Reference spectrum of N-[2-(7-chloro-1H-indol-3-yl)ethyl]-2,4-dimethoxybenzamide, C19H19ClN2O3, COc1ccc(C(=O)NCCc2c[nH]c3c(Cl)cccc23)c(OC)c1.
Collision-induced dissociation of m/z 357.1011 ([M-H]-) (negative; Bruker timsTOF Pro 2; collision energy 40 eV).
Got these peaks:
mass|relative abundance|Ion
166.0507|1.000|C8H8NO3-
178.0511|0.928|C9H8NO3-
135.0089|0.571|
164.0272|0.549|C9H7ClN-
149.0230|0.440|C8H5O3-
148.0391|0.403|C8H6NO2-
357.0996|0.402|C19H18ClN2O3-
164.0343|0.354|C8H6NO3-
176.0271|0.344|C10H7ClN-
151.0268|0.299|
163.0182|0.286|
180.0681|0.283|C9H10NO3-
108.0215|0.244|
121.0284|0.242|C7H5O2-
219.0341|0.230|C11H8ClN2O-
107.0519|0.214|C7H7O-
Ion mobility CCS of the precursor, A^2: 183.9
